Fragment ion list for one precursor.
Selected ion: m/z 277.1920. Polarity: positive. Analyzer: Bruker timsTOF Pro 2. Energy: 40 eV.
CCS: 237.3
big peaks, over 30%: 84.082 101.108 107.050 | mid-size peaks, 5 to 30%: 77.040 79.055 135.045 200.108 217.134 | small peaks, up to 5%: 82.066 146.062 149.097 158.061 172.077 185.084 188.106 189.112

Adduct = [M+H]+
Formula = C16H24N2O2
Smiles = CC(C)Oc1ccccc1CC(=O)N1CCC(CN)C1
